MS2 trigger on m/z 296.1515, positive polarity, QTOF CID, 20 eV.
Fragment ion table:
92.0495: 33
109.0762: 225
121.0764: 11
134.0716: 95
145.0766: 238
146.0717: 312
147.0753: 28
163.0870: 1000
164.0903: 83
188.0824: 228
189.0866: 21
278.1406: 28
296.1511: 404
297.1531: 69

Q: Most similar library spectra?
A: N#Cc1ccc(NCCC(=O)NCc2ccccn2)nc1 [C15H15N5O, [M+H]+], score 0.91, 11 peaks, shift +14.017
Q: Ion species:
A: [M+H]+
Q: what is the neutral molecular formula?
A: C16H17N5O
Q: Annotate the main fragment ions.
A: 163.0870 C9H11N2O+, 146.0717 C8H8N3+, 145.0766 C9H9N2+
Q: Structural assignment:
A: Cc1ccc(C#N)c(NCCC(=O)NCc2ccccn2)n1
